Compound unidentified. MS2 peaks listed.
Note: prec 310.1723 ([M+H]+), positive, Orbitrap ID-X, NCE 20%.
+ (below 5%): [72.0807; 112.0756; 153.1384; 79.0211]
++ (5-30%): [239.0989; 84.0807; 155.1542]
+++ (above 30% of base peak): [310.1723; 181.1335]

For [M+H]+ the neutral molecule weighs 310.1723 - 1.0073 = 309.1650.
11 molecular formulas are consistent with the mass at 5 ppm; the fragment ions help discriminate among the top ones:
C16H21F2N3O -0.8 ppm, 99%
C12H28N3O2PS +3.4 ppm, 74%
C11H19N9O2 -3.7 ppm, 73%
C13H22F3N3O2 -4.5 ppm, 73%
Top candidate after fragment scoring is C16H21F2N3O at -0.8 ppm with RDBE 7.
Annotated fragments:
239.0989 C12H13F2N2O+, loss of pyrrolidine (C4H9N)
181.1335 C10H17N2O+, loss of C6H5F2N
155.1542 C9H19N2+, loss of C7H3F2NO
84.0807 C5H10N+, loss of C11H12F2N2O; tetrahydropyridinium (piperidine type)
Fragment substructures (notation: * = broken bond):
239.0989 *C1CCCN(C(=O)Nc2cc(F)ccc2F)C1
181.1335 *C(=O)N1CCCC(N2CCCC2)C1
155.1542 *N1CCCC(N2CCCC2)C1
We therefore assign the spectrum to Fc1ccc(F)c(NC(=O)N2CCCC(N3CCCC3)C2)c1, a compound of formula C16H21F2N3O.
